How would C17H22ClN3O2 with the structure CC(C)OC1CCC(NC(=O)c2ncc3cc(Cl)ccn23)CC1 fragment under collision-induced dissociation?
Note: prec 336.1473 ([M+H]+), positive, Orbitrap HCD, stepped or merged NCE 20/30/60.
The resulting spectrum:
INTENSE [30-100%]: 276.0897 [C14H15ClN3O+] / 197.0112 / 196.0271 [C8H7ClN3O+] / 142.0054 / 81.0697 [C6H9+]
MODERATE [5-30%]: 336.1470 [C17H23ClN3O2+] / 179.0011 [C8H4ClN2O+] / 169.0164 / 123.9947 / 79.0541 [C6H7+]
FAINT [0-5%]: 151.0058 [C7H4ClN2+] / 53.0385 [C4H5+] / 41.0386 [C3H5+]
